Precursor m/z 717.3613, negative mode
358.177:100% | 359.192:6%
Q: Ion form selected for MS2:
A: [2M-H]-
Q: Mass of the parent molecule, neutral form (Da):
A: 359.1845
Q: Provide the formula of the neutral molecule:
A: C19H25N3O4
Q: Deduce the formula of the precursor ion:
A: C38H49N6O8-
Q: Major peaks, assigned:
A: 358.177 C19H24N3O4-
Q: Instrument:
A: Bruker timsTOF Pro 2
Q: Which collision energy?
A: 40 eV
Q: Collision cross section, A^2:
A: 274.5
